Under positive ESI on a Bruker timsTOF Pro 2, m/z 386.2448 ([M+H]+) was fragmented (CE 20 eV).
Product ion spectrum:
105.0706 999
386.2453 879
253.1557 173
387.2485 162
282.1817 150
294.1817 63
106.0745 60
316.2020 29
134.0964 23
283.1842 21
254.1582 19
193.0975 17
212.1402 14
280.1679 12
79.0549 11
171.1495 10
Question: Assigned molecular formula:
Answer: C22H31N3O3
Question: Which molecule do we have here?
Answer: 2-methyl-N-(1-{1-[(4-methylphenyl)methyl]-5-oxopyrrolidine-3-carbonyl}piperidin-4-yl)propanamide
Question: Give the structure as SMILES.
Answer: Cc1ccc(CN2CC(C(=O)N3CCC(NC(=O)C(C)C)CC3)CC2=O)cc1
